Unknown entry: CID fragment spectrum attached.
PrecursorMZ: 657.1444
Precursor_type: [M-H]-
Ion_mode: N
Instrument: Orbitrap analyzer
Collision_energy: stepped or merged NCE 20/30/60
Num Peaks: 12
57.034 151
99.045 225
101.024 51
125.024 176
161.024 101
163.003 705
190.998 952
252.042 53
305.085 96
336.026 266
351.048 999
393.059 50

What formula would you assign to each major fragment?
393.059 C21H13O8-, 351.048 C19H11O7-, 336.026 C18H8O7-, 161.024 C9H5O3-, 125.024 C6H5O3-, 101.024 C4H5O3-, 99.045 C5H7O2-, 57.034 C3H5O-
What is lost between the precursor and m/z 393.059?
C10H16O8
Molecular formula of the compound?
C31H30O16
What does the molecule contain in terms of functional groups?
carboxylic acid; ester; alcohol; methoxy; glycoside; benzene ring
Name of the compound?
HY-N8128
Please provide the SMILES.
COc1cc2cc(Oc3ccc4ccc(=O)oc4c3)c(=O)oc2cc1OC1OC(COC(=O)CC(C)(O)CC(=O)O)C(O)C(O)C1O
